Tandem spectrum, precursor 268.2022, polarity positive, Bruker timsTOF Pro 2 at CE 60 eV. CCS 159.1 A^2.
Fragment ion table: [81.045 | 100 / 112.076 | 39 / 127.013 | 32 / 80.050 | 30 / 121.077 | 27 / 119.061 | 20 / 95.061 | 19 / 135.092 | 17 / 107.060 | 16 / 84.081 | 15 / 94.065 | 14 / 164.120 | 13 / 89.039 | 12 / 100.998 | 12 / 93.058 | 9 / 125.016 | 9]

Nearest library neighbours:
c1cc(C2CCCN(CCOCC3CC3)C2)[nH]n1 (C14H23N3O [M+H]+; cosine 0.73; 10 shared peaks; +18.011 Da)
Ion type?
[M+H]+
Chemical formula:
C14H25N3O2
Suggested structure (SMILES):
CCOC(CN1CCCC(c2ccn[nH]2)C1)OCC
